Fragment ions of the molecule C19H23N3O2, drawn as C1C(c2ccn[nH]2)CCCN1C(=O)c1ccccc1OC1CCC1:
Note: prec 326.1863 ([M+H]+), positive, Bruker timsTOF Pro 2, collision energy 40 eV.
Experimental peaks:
91.0548  0.12,
119.0864  0.05,
121.0290  1.00,
133.0291  0.09,
147.0811  0.17,
152.1188  0.70,
175.0761  0.08,
206.1656  0.04
Collision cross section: 176.3
